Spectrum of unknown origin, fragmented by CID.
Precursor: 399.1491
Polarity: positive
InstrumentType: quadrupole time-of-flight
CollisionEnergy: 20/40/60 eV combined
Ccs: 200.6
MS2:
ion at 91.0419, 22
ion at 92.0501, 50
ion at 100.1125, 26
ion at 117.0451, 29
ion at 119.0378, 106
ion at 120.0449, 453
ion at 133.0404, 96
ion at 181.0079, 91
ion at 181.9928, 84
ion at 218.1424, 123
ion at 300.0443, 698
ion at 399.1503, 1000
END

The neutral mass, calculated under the [M+H]+ assumption, is 399.1491 - 1.0073 = 398.1418 Da.
Neutral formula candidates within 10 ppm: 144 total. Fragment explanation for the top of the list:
C13H22N10OS2 -0.3 ppm, 100%
C20H20ClFN6 -0.9 ppm, 100%
C20H22N4O3S +1.4 ppm, 100%
C20H22N4O3S and C13H22N10OS2 tie on the fragments. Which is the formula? C20H22N4O3S (+1.4 ppm, RDBE 12).
Interpreting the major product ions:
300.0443 C14H10N3O3S+, loss of C6H13N
218.1424 C13H18N2O+, loss of C7H5N2O2S
181.0079 C7H5N2O2S+, loss of C13H18N2O
133.0404 C7H5N2O+, loss of C13H18N2O2S
120.0449 C7H6NO+, loss of C13H17N3O2S
Solution: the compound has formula C20H22N4O3S and SMILES c1cc(NS(=O)(=O)c2c[nH]c3ncccc23)ccc1C(=O)N1CCCCC1C.
